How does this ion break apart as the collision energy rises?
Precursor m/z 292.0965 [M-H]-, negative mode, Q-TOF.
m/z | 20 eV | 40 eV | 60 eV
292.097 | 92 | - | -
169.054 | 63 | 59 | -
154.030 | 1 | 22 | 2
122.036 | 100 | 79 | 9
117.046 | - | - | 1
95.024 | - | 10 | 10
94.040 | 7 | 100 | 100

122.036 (C5H4N3O-) is most intense at low collision energy but is overtaken by 94.040 (C4H4N3-) at high collision energy.
fragments	169.054 C8H10ClN2-; 122.036 C5H4N3O-; 94.040 C4H4N3-
formula	C13H16ClN5O
smiles	CN(C)c1ccc(Cl)cc1NC(=O)CCc1nnc[nH]1
